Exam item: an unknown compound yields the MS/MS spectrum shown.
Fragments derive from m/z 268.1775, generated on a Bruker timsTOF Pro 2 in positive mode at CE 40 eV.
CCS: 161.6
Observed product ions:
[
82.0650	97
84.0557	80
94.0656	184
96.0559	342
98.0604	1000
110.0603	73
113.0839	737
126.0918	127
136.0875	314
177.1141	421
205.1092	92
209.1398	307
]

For [M+H]+ the neutral molecule weighs 268.1775 - 1.0073 = 267.1702.
Candidates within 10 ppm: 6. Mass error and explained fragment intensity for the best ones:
C9H22FN5O3 -1.7 ppm, 39%
C12H21N5O2 +2.6 ppm, 98%
C10H26N3O3P -3.6 ppm, 41%
With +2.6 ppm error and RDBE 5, C12H21N5O2 fits the fragments better than the alternatives.
How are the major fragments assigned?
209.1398 C10H17N4O+, loss of C2H5NO
177.1141 C9H13N4+, loss of C3H9NO2
136.0875 C7H10N3+, loss of C5H12N2O2
126.0918 C7H12NO+, loss of C5H10N4O
113.0839 C4H9N4+, loss of C8H13NO2
98.0604 C5H8NO+, loss of C7H14N4O
96.0559 C4H6N3+, loss of C8H16N2O2
94.0656 C6H8N+, loss of C6H14N4O2
82.0650 C5H8N+, loss of C7H14N4O2
For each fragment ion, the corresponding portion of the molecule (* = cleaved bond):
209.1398 *C1(COC)CCCN1Cc1nc(C)n[nH]1
177.1141 *CC1(*)CCCN1Cc1nc(C)n[nH]1
126.0918 *CN1CCCC1(*)COC
113.0839 *N(*)Cc1nc(C)n[nH]1
This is 2-(methoxymethyl)-N-methyl-1-[(3-methyl-1H-1,2,4-triazol-5-yl)methyl]pyrrolidine-2-carboxamide (C12H21N5O2): CNC(=O)C1(COC)CCCN1Cc1nc(C)n[nH]1
